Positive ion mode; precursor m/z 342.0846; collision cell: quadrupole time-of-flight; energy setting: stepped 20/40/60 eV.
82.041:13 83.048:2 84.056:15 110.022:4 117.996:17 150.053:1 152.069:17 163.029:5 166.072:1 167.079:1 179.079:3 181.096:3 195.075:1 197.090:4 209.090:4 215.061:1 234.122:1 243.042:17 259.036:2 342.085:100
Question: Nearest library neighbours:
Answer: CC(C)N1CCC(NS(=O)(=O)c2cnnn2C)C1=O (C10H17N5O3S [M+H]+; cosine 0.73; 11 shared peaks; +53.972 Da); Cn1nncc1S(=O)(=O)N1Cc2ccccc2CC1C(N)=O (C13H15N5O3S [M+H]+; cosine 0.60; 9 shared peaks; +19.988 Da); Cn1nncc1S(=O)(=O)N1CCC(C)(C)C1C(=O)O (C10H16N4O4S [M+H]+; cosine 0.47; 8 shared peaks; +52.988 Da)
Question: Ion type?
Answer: [M+H]+
Question: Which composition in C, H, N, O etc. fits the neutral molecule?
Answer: C10H14F3N5O3S
Question: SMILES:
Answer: C1(NS(=O)(=O)c2cnnn2C)CCCN(CC(F)(F)F)C1=O
Question: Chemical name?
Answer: 1-methyl-N-[2-oxo-1-(2,2,2-trifluoroethyl)piperidin-3-yl]-1H-1,2,3-triazole-5-sulfonamide
